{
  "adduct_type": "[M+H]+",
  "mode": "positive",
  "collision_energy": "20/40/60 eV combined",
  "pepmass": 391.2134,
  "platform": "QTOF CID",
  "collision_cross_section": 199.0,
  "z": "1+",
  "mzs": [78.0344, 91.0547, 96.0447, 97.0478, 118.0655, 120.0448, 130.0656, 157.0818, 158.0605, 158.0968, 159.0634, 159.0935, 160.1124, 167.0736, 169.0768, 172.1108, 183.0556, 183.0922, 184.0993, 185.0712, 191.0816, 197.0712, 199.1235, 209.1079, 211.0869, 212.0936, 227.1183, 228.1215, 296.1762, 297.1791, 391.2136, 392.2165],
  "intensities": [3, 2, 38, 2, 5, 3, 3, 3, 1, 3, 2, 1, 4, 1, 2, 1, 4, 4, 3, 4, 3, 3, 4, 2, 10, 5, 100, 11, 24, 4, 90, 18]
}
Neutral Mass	390.2056
Candidate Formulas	C23H26N4O2 (+1.4 ppm), C19H34O6S (-3.8 ppm), C12H28F2N6O6 (+5.9 ppm); 76 CHNOPSFCl formulas within 10 ppm
Formula	C23H26N4O2
Smiles	Cc1ccccc1-n1ncc(C(=O)N2CCC(Oc3cccnc3)C2)c1C(C)C
